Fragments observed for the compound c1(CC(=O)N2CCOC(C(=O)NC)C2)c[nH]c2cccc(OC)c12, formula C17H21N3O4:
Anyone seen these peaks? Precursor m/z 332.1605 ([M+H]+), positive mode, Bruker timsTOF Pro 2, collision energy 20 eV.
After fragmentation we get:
86.0614 (21) <C4H8NO+> | 145.0980 (867) <C6H13N2O2+> | 160.0764 (999) <C10H10NO+> | 188.0716 (305) <C11H10NO2+> | 332.1614 (563) <C17H22N3O4+>
Ion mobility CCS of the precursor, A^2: 175.7
